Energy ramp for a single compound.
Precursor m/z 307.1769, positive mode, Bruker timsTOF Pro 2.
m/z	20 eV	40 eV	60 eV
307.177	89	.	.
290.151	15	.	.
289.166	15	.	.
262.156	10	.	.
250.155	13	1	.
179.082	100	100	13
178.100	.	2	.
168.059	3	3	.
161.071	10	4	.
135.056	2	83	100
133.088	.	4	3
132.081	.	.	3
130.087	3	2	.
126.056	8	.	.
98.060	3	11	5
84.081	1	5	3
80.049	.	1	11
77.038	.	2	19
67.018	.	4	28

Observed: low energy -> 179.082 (C9H11N2O2+) base peak; high energy -> 135.056 (C7H7N2O+) base peak.
adduct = [M+H]+
formula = C15H22N4O3
smiles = CC1Cc2c(C(=O)N3CC(=O)NC(C)(C)C3)n[nH]c2C(C)O1
name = rac-4-[(5R,7S)-5,7-dimethyl-1H,4H,5H,7H-pyrano[3,4-c]pyrazole-3-carbonyl]-6,6-dimethylpiperazin-2-one
